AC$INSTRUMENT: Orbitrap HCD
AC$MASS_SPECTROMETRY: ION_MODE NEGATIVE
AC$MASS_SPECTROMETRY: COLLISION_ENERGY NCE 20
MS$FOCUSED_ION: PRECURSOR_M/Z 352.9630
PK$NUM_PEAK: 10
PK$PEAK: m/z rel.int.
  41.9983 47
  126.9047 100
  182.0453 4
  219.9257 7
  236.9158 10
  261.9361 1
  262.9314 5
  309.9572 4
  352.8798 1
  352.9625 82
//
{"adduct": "[M-H]-", "formula": "C9H11IN2O5", "fragments": "236.9158 C4H2IN2O2-; 126.9047 I-; 41.9983 CNO-", "diagnostic_ions": "126.9047 = iodide; 41.9983 = cyanate", "class": "Nucleosides, nucleotides, and analogues > Pyrimidine nucleosides > Pyrimidine 2-deoxyribonucleosides", "smiles": "O=c1[nH]c(=O)n(C2CC(O)C(CO)O2)cc1I", "name": "idoxuridine"}
